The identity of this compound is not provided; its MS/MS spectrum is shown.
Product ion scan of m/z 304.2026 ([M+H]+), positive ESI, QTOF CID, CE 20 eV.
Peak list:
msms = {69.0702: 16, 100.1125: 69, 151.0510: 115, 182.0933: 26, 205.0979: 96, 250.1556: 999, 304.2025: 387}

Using [M+H]+, the arithmetic 304.2026 - 1.0073 gives 303.1953 Da for M.
Mass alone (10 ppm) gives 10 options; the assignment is C17H25N3O2, error +2.1 ppm, RDBE 7.
Fragment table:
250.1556 C13H20N3O2+, loss of C4H6
205.0979 C11H13N2O2+, loss of C6H13N
151.0510 C7H7N2O2+, loss of C10H19N
100.1125 C6H14N+, loss of C11H12N2O2
The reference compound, CN(CC1CCC1)C(=O)NCc1ccnc(OCC2CC2)c1, has the formula C17H25N3O2.
